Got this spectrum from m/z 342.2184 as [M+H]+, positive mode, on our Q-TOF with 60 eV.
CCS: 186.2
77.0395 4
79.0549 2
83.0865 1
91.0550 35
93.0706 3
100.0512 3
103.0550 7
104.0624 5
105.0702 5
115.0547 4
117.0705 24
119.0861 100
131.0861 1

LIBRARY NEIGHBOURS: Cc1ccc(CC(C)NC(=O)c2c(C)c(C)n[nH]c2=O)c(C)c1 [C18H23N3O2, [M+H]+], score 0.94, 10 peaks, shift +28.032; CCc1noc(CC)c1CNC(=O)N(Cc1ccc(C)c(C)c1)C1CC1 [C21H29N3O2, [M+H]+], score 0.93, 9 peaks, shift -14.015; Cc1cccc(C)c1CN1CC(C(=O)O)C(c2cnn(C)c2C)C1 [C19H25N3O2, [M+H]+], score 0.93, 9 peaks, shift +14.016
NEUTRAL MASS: 341.2103
CANDIDATE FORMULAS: C20H27N3O2 (+2.3 ppm), C10H28FN9OS (-3.0 ppm), C19H32ClNO2 (-3.0 ppm), C15H33FNO4P (-5.9 ppm), C13H24FN9O (+6.9 ppm); 29 CHNOPSFCl formulas within 10 ppm
FORMULA: C20H27N3O2
FRAGMENTS: 119.0861 C9H11+; 117.0705 C9H9+; 91.0550 C7H7+
SMILES: Cc1ccccc1C(C)Cc1nc(CC(=O)NC2CCCCC2)no1
